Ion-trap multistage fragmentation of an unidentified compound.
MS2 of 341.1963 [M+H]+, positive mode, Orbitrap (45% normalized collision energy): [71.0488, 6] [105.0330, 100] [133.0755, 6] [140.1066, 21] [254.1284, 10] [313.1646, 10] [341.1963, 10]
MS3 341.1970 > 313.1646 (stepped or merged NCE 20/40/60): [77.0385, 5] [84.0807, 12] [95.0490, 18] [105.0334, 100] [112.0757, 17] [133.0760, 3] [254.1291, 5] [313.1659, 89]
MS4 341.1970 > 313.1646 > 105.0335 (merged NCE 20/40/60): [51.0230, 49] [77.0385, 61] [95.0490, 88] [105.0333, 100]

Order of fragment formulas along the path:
C19H25N4O2+ -(C2H4)-> C17H21N4O2+ -(C10H16N4O)-> C7H5O+
FORMULA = C19H24N4O2
SMILES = c1ccccc1C(=O)Nc1cn[nH]c1C1CCCN(C2CCOC2)C1
